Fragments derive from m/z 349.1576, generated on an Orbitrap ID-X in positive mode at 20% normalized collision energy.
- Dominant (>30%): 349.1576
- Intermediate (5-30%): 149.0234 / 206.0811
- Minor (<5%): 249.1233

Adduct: [M+H]+
Formula: C18H24N2O3S
Smiles: c1cc(C(=O)N2CCCN(C3CCSCC3)CC2)cc2c1OCO2
